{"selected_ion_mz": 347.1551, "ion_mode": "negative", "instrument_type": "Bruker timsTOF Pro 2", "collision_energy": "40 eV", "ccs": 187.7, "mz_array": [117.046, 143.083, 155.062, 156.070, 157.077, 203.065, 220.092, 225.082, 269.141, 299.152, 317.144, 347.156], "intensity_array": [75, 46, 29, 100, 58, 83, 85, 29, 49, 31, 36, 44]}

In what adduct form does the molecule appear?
[M-H]-
Based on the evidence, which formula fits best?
C17H24N4O2S
Q: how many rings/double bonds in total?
8
Functional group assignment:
amide; tertiary amine; thioether; benzene ring; morpholine; imidazole
Putative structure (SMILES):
CSCCC(NC(=O)C1COCCN1C)c1nc2ccccc2[nH]1
